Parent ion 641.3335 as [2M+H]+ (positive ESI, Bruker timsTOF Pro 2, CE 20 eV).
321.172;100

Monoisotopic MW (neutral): 320.1637. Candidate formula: C19H20N4O. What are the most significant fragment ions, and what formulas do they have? 321.172 C19H21N4O+.
